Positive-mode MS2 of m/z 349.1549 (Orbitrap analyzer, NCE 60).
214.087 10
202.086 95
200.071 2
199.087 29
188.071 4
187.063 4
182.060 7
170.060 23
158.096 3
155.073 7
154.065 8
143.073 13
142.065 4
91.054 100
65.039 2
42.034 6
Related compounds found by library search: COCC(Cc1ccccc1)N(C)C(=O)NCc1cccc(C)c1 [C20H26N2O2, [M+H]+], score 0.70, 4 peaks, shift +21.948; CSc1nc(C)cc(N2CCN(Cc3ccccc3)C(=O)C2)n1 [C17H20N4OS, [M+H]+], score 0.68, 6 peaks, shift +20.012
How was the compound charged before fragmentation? [M+H]+
Possible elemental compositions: C21H20N2O3 (+0.7 ppm), C12H26ClFN2O6 (+3.7 ppm), C11H27ClFN4O3P (-4.9 ppm); 33 CHNOPSFCl formulas within 5 ppm
Composition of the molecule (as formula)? C21H20N2O3
Determine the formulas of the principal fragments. 214.087 C13H12NO2+, 202.086 C12H12NO2+, 199.087 C12H11N2O+, 170.060 C11H8NO+, 155.073 C11H9N+, 154.065 C11H8N+, 143.073 C10H9N+, 91.054 C7H7+
Mass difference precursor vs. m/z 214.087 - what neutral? C8H9NO
Putative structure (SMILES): COC(=O)c1ccc2[nH]c3c(c2c1)CCN(C(=O)Cc1ccccc1)C3
